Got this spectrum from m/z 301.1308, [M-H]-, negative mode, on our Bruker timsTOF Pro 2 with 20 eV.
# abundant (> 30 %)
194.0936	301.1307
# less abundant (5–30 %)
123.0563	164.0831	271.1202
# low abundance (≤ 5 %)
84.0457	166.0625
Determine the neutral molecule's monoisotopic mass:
302.1379
Q: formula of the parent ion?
C15H17N4O3-
Key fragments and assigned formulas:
194.0936 C9H12N3O2-; 164.0831 C8H10N3O-; 123.0563 C6H7N2O-
What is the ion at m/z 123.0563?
C6H7N2O-
Neutral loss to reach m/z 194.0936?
C6H5NO
Assigned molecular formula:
C15H18N4O3
In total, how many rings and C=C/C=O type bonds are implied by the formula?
9
Substructures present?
amide, pyridine, imidazole
Give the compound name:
(2R,3R)-N-[(3-hydroxypyridin-2-yl)methyl]-2-(1-methyl-1H-imidazol-2-yl)oxolane-3-carboxamide
Structure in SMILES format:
Cn1ccnc1C1OCCC1C(=O)NCc1ncccc1O
